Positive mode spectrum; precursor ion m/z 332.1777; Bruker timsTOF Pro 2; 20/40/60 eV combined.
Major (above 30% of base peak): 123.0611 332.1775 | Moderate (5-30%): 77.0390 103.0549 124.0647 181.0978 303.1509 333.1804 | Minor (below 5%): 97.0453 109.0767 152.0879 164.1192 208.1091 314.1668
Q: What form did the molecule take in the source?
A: [M+H]+
Q: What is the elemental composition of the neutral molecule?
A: C18H22FN3O2
Q: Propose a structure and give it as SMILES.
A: Cc1ccc(F)cc1CN1CC(C(=O)O)C(c2cnn(C)c2C)C1
Q: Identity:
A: (3R,4S)-4-(1,5-dimethyl-1H-pyrazol-4-yl)-1-[(5-fluoro-2-methylphenyl)methyl]pyrrolidine-3-carboxylic acid
